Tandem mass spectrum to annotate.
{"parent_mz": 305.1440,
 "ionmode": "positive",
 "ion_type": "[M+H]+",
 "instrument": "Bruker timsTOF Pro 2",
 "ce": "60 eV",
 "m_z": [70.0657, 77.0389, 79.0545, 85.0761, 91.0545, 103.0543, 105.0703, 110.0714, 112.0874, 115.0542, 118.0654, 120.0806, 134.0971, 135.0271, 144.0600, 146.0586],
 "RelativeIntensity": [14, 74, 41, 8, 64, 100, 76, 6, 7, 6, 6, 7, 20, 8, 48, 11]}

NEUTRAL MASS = 304.1358
PRECURSOR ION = C15H21N4OS+
FRAGMENTS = 144.0600 C5H10N3S+; 105.0703 C8H9+; 103.0543 C8H7+; 91.0545 C7H7+; 77.0389 C6H5+
DIAGNOSTIC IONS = 91.0545 = benzyl/tropylium; 77.0389 = phenyl
FORMULA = C15H20N4OS
RDBE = 8
GROUPS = amide, thioether, benzene ring
SMILES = CCc1nnc(SC(Cc2ccccc2)C(=O)NC)n1C
